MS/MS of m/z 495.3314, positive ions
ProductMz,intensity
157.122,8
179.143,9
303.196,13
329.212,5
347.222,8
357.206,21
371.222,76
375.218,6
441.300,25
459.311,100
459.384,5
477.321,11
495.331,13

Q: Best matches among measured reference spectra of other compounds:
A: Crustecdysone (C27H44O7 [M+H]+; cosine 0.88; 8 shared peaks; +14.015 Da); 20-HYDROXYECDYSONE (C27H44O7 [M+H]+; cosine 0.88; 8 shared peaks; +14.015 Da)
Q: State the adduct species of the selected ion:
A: [M+H]+
Q: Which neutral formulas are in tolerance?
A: C28H46O7 (-0.5 ppm), C26H46ClF3N2O (-1.9 ppm), C29H50O2S2 (-2.2 ppm), C26H51FO3S2 (-4.5 ppm); 44 CHNOPSFCl formulas within 5 ppm
Q: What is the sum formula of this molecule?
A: C28H46O7
Q: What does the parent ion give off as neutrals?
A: H2O (water) to 477.321, H4O2 (two waters) to 459.311
Q: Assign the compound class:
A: Lipids and lipid-like molecules > Steroids and steroid derivatives > Bile acids, alcohols and derivatives
Q: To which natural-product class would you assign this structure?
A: Terpenoids; Steroids
Q: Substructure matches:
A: ketone, alcohol, steroid-type tetracycle
Q: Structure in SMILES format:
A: CC(CC(O)C(C)(O)C1CCC2(O)C3=CC(=O)C4CC(O)C(O)CC4(C)C3CCC12C)C(C)(C)O
Q: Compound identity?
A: Makisteron-A
Q: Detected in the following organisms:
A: Taxus cuspidata, Rhaponticum carthamoides and others
Q: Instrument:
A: Orbitrap ID-X
Q: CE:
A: NCE 15
